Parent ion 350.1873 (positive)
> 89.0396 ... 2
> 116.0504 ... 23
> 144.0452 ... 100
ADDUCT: [M+H]+
FORMULA: C21H23N3O2
PRECURSOR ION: C21H24N3O2+
FRAGMENTS: 144.0452 C9H6NO+; 116.0504 C8H6N+
RDBE: 12
SMILES: COc1cccc(NC2CCN(C(=O)c3ccc4cc[nH]c4c3)CC2)c1
NAME: 1-(1H-indole-6-carbonyl)-N-(3-methoxyphenyl)piperidin-4-amine
INSTRUMENT: Bruker timsTOF Pro 2
COLLISION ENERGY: 40 eV
CCS: 189.5
